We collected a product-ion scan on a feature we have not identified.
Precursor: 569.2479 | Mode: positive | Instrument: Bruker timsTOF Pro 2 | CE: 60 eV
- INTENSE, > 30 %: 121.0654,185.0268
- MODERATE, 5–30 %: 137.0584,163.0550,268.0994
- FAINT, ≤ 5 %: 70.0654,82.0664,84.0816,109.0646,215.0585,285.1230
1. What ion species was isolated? [2M+H]+
2. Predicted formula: C13H20N2O3S
3. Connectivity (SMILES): COc1ccc(S(=O)(=O)N2CCCC2CN)c(C)c1
